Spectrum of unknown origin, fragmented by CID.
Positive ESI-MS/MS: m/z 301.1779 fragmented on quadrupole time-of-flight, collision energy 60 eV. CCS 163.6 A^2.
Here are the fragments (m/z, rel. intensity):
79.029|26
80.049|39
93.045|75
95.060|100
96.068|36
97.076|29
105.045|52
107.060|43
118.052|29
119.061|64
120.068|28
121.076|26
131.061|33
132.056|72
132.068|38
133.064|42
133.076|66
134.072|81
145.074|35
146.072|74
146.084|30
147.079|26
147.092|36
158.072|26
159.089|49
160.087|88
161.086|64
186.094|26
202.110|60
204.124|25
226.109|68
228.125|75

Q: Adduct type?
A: [M+H]+
Q: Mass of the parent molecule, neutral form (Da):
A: 300.1699
Q: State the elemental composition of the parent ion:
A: C15H21N6O+
Q: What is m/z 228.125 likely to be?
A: C12H14N5+
Q: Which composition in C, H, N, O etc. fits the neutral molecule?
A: C15H20N6O
Q: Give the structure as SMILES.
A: Cc1cc(C)n(-c2ccc(NC3CCC(=O)N(C)C3)nn2)n1
